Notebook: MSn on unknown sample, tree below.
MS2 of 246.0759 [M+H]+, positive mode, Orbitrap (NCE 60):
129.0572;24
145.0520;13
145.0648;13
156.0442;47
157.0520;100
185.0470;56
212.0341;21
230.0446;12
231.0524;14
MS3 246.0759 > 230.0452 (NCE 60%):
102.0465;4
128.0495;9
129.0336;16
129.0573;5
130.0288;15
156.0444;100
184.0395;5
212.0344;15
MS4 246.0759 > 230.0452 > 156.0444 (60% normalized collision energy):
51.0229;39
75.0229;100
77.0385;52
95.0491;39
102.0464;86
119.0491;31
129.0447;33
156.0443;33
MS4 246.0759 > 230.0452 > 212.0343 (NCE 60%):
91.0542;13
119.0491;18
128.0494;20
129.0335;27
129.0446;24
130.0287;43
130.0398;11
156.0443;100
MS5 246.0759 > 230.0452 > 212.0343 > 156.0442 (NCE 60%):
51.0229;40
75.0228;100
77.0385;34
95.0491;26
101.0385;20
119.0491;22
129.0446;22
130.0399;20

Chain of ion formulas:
C13H12NO4+ -(CH4)-> C12H8NO4+ -(C2H2O3)-> C10H6NO+
C13H12NO4+ -(CH4)-> C12H8NO4+ -(H2O)-> C12H6NO3+ -(C2O2)-> C10H6NO+
- Molecular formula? C13H11NO4
- What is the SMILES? COc1ccccc1-c1ccc(C(=O)O)c(=O)[nH]1
- Name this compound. 6-(2-methoxyphenyl)-2-oxo-1,2-dihydropyridine-3-carboxylic acid
